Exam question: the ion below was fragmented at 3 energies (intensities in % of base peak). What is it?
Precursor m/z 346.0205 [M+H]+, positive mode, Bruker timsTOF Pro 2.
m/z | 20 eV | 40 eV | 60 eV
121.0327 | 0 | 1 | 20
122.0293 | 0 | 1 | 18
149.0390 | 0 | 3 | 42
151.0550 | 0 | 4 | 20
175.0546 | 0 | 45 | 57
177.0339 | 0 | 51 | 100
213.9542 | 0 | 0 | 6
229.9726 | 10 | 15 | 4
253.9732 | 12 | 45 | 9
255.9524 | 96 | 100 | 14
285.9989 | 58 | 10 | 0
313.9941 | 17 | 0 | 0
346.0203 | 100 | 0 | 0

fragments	313.9941 C11H10BrFN3O2+; 285.9989 C10H10BrFN3O+; 255.9524 C8H4BrFN3O+; 253.9732 C9H6BrFN3+; 229.9726 C7H6BrFN3+
formula	C12H13BrFN3O3
smiles	COCC(OC)C(=O)Nc1nc2cc(Br)c(F)cc2[nH]1
